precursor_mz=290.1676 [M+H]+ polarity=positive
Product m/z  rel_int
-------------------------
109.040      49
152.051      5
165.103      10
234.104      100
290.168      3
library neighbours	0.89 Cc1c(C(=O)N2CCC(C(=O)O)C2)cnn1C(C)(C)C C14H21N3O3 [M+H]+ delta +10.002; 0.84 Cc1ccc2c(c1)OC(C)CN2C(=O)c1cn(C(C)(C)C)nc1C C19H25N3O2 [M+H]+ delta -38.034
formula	C16H20FN3O
fragments	234.104 C12H13FN3O+, 165.103 C9H13N2O+, 109.040 C5H5N2O+
smiles	Cc1cc(C(=O)N(C)c2ccccc2F)nn1C(C)(C)C
instrument	Bruker timsTOF Pro 2
collision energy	20 eV
